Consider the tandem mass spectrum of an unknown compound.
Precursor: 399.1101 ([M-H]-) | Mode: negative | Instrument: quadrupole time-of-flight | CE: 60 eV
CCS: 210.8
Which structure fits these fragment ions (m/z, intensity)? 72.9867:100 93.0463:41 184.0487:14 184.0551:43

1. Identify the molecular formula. C17H19F3N4O2S
2. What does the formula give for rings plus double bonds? 9
3. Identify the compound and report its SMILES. CC(NC(=O)Nc1nnc(C2CCOCC2)s1)c1cccc(C(F)(F)F)c1
